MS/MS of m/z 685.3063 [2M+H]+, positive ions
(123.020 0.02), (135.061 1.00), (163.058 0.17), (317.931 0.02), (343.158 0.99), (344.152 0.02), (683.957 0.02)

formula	C18H19FN4O2
instrument	Bruker timsTOF Pro 2
collision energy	60 eV
ccs	260.8
